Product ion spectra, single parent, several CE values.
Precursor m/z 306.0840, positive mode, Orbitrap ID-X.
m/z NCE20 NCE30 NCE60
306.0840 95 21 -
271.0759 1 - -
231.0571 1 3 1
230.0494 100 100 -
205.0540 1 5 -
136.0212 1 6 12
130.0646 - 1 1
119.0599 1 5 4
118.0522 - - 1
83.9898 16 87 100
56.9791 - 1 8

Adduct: [M+H]+
Formula: C13H15N5S2
Smiles: CCCSCc1nnc2sc(-c3ccc(C)nc3)nn12
